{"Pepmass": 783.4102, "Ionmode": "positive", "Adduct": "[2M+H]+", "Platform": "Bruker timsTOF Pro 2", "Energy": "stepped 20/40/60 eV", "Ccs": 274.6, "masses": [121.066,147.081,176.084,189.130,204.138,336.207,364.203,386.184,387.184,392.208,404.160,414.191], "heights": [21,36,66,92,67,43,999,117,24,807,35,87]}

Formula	C22H25N5O2
Smiles	COc1cccc(C2CCN(C(=O)Cn3nnc(-c4ccccc4)n3)C2(C)C)c1
Name	1-[3-(3-methoxyphenyl)-2,2-dimethylpyrrolidin-1-yl]-2-(5-phenyl-2H-1,2,3,4-tetrazol-2-yl)ethan-1-one
